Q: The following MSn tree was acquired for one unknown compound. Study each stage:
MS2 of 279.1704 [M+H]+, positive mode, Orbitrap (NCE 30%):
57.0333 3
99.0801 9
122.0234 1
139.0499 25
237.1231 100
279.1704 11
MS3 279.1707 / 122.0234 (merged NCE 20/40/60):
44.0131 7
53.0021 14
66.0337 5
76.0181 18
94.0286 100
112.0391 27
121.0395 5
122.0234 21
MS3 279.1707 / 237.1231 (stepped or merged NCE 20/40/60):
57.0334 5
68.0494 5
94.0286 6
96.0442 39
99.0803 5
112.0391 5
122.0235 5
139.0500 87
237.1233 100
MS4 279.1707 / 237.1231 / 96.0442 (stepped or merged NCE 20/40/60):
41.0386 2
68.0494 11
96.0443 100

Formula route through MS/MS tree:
C15H23N2O3+, minus C9H19NO gives C6H4NO2+
C15H23N2O3+, minus C3H6 gives C12H17N2O3+, minus C7H11NO2 gives C5H6NO+
1. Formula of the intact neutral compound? C15H22N2O3
2. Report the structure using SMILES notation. CC(C)Oc1cncc(C(=O)NC2(C)CCCOC2)c1
